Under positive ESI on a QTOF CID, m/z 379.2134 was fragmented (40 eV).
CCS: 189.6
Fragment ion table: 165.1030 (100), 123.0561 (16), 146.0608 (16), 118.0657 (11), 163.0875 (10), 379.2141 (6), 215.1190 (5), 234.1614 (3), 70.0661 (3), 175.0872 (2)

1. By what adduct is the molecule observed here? [M+H]+
2. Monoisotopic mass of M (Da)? 378.2056
3. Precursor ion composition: C22H27N4O2+
4. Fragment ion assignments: 215.1190 C13H15N2O+; 165.1030 C9H13N2O+; 163.0875 C9H11N2O+; 146.0608 C9H8NO+; 123.0561 C6H7N2O+; 118.0657 C8H8N+
5. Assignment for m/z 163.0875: C9H11N2O+
6. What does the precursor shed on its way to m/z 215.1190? C9H12N2O
7. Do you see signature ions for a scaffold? 70.0661 = pyrrolinium (proline/pyrrolidine immonium)
8. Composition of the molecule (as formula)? C22H26N4O2
9. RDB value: 12
10. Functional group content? amide, pyridine, pyrrolidine
11. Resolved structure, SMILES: c1cncc(C2CC2C(=O)N2CCC(Oc3cccnc3N3CCCC3)C2)c1
